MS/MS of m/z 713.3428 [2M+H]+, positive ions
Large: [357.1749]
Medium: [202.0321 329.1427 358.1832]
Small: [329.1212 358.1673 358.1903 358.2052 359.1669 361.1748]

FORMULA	C19H24N4OS
FRAGMENTS	357.1749 C19H25N4OS+; 329.1427 C17H21N4OS+; 202.0321 C11H8NOS+
SMILES	Cc1nc(-c2cccc(C(=O)N3CCN(C4CCNC4)CC3)c2)cs1
INSTRUMENT	Bruker timsTOF Pro 2
COLLISION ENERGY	40 eV
CCS	269.2
